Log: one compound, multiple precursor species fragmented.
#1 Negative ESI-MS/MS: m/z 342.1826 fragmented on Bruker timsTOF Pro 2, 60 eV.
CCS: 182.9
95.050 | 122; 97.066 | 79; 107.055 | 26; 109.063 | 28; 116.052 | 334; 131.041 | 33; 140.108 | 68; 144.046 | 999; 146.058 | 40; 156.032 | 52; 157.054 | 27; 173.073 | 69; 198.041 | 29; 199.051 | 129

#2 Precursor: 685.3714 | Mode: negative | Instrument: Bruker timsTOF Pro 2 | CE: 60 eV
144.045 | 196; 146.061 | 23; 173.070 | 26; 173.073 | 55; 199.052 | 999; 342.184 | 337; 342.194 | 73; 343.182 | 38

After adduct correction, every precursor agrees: 343.1899 from 342.1826 as [M-H]-; 343.1893 from 685.3714 as [2M-H]-.
- Identify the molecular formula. C19H25N3O3
- Assigned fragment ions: from the [M-H]- precursor, 199.051 C11H7N2O2-, 144.046 C9H6NO-, 116.052 C8H6N-, 97.066 C6H9O-, 95.050 C6H7O-
- What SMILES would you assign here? CN(CC1CCCCC1O)C(=O)NCc1cc(=O)[nH]c2ccccc12
- Proper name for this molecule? 3-[(2-hydroxycyclohexyl)methyl]-3-methyl-1-[(2-oxo-1,2-dihydroquinolin-4-yl)methyl]urea
